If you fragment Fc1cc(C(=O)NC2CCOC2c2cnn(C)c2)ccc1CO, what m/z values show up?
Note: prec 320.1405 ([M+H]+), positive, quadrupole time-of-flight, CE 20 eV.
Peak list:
strong (>30%): 150.1029 [C8H12N3+] 153.0351 [C8H6FO2+] 238.0880 [C12H13FNO3+] 320.1409 [C16H19FN3O3+]
medium (5-30%): 151.0941 302.1305 [C16H17FN3O2+]
weak (<5%): 133.0767 290.1299 [C15H17FN3O2+]
